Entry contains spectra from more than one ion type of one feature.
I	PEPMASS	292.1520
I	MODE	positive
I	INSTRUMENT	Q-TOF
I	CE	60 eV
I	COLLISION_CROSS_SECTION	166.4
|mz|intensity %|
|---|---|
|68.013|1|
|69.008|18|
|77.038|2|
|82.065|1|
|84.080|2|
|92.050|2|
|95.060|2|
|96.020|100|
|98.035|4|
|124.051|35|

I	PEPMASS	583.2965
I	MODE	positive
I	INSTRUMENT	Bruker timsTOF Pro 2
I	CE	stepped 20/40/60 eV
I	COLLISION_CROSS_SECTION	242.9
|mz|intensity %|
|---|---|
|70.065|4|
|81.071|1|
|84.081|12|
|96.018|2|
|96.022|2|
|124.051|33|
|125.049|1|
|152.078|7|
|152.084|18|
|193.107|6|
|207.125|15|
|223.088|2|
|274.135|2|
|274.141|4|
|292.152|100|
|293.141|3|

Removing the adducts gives 291.1447 from 292.1520 as [M+H]+; 291.1446 from 583.2965 as [2M+H]+.
Question: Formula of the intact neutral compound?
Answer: C12H17N7O2
Question: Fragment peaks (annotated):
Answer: from the [2M+H]+ precursor, 292.152 C12H18N7O2+; 207.125 C10H15N4O+; 152.084 C7H10N3O+; 124.051 C5H6N3O+; 84.081 C5H10N+
Question: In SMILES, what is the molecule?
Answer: N1(C(=O)c2cnn(CC)n2)CCCCC1c1nc(=O)[nH][nH]1
